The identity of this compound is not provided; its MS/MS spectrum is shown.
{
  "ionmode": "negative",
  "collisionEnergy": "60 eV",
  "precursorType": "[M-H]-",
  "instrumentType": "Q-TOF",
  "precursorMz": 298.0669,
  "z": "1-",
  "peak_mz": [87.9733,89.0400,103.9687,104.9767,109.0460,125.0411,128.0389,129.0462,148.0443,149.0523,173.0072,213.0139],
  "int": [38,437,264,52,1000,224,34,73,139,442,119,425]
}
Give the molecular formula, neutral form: C12H14FN3O3S
What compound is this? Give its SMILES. Cc1ccc(S(=O)(=O)Nc2nnc(C(C)C)o2)cc1F
